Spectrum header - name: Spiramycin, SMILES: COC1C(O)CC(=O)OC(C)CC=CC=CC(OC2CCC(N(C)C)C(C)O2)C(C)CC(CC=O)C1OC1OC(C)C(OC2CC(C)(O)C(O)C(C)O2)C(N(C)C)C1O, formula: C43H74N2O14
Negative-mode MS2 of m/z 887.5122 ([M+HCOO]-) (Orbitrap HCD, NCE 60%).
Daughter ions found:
**Major** 73.0289 [C3H5O2-]
**Moderate** 59.0133 [C2H3O2-], 71.0133 [C3H3O2-]
